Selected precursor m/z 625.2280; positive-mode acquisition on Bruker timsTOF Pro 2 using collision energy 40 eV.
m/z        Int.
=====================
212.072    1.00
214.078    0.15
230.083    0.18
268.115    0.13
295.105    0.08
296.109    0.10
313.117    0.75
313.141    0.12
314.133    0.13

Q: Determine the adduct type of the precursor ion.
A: [2M+H]+
Q: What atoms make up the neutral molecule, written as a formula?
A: C17H16N2O4
Q: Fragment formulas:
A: 313.117 C17H17N2O4+, 212.072 C13H10NO2+
Q: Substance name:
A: 1-{3-[(pyridin-3-yl)methoxy]benzamido}cyclopropane-1-carboxylic acid
Q: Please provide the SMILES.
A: C1(NC(=O)c2cccc(OCc3cccnc3)c2)(C(=O)O)CC1
